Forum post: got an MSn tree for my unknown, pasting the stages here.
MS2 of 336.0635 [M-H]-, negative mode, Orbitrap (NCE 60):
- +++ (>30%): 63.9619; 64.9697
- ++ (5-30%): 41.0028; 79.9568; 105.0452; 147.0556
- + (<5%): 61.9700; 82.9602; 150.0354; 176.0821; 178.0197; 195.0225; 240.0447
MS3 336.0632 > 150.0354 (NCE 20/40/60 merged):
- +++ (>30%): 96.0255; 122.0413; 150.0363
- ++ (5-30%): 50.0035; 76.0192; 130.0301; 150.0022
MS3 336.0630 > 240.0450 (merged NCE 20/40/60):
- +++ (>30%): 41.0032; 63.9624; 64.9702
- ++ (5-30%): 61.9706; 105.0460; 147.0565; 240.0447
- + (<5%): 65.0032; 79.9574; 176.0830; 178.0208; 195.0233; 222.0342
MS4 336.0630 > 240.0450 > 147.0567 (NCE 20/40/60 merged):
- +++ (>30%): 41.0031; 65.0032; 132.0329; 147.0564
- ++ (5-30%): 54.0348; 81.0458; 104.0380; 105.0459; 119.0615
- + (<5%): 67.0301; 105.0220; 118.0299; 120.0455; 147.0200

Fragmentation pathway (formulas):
C12H13F3N3O3S- -(C3H3F3)-> C9H10N3O3S- -(CH3NO2S)-> C8H7N2O-
{"formula": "C12H14F3N3O3S", "smiles": "Cn1nccc1-c1ccc(CNS(=O)(=O)CCC(F)(F)F)o1"}
